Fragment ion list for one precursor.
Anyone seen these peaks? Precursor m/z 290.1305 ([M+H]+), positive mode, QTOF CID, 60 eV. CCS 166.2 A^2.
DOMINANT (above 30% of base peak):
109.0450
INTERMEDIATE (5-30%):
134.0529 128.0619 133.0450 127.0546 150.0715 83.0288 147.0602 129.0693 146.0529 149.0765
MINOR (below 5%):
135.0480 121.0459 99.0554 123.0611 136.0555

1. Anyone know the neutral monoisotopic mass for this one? 289.1227
2. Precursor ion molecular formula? C15H17FN3O2+
3. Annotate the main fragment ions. 134.0529 C9H7F+, 133.0450 C9H6F+, 109.0450 C7H6F+
4. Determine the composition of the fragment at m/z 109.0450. C7H6F+
5. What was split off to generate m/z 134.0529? C6H10N3O2
6. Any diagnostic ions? 109.0450 = fluorobenzyl
7. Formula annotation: C15H16FN3O2
8. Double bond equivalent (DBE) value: 9
9. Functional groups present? urea, benzene ring, aryl fluoride
10. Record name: 8-fluoro-1-methyl-N-(5-methyl-1,2-oxazol-3-yl)-1,2,3,4-tetrahydroisoquinoline-2-carboxamide
11. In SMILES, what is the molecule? Cc1cc(NC(=O)N2CCc3cccc(F)c3C2C)no1
